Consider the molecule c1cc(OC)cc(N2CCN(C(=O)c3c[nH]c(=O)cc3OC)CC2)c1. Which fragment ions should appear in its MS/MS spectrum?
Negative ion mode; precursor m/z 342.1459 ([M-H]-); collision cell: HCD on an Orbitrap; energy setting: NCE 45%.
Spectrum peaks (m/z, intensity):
65.998 4, 109.016 7, 136.003 4, 137.011 22, 150.019 6, 154.014 16, 177.030 20, 191.045 100, 193.061 4, 205.061 27, 326.114 11, 342.145 21
